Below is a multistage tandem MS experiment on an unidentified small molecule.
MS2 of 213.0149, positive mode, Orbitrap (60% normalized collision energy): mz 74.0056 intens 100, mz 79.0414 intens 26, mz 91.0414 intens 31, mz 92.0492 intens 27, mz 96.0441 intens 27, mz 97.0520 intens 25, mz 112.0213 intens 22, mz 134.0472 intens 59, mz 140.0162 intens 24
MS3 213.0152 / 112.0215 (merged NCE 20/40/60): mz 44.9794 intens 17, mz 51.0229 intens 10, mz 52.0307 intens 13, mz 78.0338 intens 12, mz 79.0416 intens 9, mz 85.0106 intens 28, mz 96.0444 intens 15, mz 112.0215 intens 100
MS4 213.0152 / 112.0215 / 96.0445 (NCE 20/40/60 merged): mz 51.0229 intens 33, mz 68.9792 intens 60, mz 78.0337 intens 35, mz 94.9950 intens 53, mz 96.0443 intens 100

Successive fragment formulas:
C8H9N2OS2+, minus C3H3NOS gives C5H6NS+
ADDUCT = [M+H]+
FORMULA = C8H8N2OS2
SMILES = CSC1=N[S+]([O-])c2ccccc2N1
